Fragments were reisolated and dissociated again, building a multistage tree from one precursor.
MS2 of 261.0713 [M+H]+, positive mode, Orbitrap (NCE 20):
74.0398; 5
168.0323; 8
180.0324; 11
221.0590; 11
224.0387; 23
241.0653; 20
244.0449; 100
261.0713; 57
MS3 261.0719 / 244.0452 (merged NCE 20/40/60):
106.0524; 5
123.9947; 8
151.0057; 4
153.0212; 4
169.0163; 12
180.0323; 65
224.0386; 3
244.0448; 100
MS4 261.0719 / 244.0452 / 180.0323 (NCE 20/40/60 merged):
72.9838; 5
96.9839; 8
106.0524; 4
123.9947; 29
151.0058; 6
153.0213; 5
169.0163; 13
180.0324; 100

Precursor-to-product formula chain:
C10H12ClF2N4+, minus H3N gives C10H9ClF2N3+, minus C2H2F2 gives C8H7ClN3+
formula	C10H11ClF2N4
smiles	Cc1nc(NCC(F)(F)CN)c(Cl)cc1C#N
